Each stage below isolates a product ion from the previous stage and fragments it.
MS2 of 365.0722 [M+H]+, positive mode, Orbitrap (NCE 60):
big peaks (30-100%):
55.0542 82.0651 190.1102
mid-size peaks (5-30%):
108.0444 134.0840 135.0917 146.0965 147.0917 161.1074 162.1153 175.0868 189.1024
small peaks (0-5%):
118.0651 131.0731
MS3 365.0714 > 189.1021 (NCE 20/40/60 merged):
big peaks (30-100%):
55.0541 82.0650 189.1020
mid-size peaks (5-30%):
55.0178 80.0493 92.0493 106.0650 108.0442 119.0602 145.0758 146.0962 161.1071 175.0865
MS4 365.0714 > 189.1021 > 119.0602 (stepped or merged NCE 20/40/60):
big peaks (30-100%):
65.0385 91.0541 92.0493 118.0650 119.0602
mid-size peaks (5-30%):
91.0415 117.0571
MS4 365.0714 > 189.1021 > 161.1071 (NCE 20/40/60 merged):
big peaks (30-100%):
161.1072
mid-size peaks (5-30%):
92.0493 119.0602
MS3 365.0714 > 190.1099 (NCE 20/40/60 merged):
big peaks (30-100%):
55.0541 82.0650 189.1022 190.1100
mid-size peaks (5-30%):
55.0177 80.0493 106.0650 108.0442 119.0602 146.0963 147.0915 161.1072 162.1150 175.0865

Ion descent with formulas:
C17H18ClN2O3S+ -(C6H5ClO2S)-> C11H13N2O+ -(C4H6O)-> C7H7N2+
C17H18ClN2O3S+ -(C6H5ClO2S)-> C11H13N2O+ -(CO)-> C10H13N2+
C17H18ClN2O3S+ -(C6H4ClO2S)-> C11H14N2O+
So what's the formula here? C17H17ClN2O3S
SMILES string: O=C1CCCCN1c1ccc(NS(=O)(=O)c2ccccc2Cl)cc1
